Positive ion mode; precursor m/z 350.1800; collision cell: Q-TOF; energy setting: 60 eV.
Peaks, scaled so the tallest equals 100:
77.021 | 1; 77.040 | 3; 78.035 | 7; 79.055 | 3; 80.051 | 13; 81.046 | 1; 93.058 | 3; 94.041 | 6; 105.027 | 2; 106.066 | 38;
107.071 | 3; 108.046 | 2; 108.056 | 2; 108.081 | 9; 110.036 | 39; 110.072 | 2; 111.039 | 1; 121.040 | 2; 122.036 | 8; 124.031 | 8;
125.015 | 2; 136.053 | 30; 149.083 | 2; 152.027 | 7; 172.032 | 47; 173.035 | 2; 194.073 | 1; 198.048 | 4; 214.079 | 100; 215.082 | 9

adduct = [M+H]+
formula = C17H21F2N5O
smiles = CC1CC(C(F)F)n2ncc(C(=O)N(C)C(C)c3cccnc3)c2N1
